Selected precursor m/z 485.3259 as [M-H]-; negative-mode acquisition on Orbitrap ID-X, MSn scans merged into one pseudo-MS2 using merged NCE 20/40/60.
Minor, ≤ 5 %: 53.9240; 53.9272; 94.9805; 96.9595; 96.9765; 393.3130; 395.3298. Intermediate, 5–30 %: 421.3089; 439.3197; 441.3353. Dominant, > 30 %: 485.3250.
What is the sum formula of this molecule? C30H46O5
Looking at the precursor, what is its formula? C30H45O5-
Exercise: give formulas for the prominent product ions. 441.3353 C29H45O3-; 439.3197 C29H43O3-; 421.3089 C29H41O2-
State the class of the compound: Lipids and lipid-like molecules > Prenol lipids
Where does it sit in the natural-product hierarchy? Terpenoids / Triterpenoids / Lupane triterpenoids
Groups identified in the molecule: carboxylic acid; alcohol; steroid-type tetracycle
Propose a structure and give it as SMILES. C=C(C)C1CCC2(C(=O)O)CCC3(C(=O)O)C(CCC4C5(C)CCC(O)C(C)(C)C5CCC43C)C12
Which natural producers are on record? Heteropanax fragrans
